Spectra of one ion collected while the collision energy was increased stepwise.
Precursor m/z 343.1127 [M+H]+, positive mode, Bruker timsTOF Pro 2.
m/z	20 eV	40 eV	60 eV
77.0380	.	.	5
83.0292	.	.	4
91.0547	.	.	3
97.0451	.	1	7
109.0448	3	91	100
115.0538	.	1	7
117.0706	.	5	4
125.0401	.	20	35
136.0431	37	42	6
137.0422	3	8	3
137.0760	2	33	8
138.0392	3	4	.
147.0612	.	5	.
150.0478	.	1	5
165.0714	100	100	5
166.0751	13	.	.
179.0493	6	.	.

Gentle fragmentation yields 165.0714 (C10H10FO+) as the main ion, while stronger fragmentation makes 109.0448 (C7H6F+) the main ion.
{"fragments": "165.0714 C10H10FO+, 137.0760 C9H10F+, 136.0431 C4H10NO2S+, 125.0401 C7H6FO+, 109.0448 C7H6F+", "formula": "C15H19FN2O4S", "smiles": "O=C(NC1CCS(=O)(=O)C1)NC1CCCOc2ccc(F)cc21"}
